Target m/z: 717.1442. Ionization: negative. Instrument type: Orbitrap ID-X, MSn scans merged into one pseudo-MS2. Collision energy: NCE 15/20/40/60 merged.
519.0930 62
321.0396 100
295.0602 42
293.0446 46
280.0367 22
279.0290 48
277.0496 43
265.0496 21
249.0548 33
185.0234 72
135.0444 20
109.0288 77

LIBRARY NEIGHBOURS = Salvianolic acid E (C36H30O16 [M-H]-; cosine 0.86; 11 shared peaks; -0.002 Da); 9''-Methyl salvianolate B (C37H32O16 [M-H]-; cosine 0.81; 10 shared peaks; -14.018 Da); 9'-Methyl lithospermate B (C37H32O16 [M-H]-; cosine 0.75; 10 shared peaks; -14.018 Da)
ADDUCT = [M-H]-
FORMULA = C36H30O16
CLASS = Phenylpropanoids and polyketides > 2-arylbenzofuran flavonoids
GROUPS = carboxylic acid; ester; phenol; benzene ring
SMILES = C(=O)(O)C(Cc1ccc(O)c(O)c1)OC(=O)C1c2c(C=CC(=O)OC(Cc3ccc(O)c(O)c3)C(=O)O)ccc(O)c2OC1c1ccc(O)c(O)c1
NAME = Salvianolic acid B
